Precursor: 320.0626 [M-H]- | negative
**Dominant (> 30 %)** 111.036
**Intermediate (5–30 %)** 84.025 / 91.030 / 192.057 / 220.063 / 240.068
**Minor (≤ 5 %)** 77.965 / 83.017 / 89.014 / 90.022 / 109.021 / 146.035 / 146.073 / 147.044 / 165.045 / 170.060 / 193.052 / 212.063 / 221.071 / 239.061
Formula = C13H12FN5O2S
Smiles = Cc1nn(C)c2ncc(S(=O)(=O)Nc3ccc(F)cn3)cc12
Instrument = Bruker timsTOF Pro 2
Collision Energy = 60 eV
Ccs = 171.5
